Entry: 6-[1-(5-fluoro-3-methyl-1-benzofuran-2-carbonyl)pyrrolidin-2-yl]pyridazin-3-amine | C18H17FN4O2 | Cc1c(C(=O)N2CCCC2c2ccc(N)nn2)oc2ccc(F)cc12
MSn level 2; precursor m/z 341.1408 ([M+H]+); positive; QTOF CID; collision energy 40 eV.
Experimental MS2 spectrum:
strong (>30%): 133.0642 [C9H9O+] 148.0877
medium (5-30%): 131.0612 146.0719 177.0354 [C10H6FO2+]
weak (<5%): 121.0768
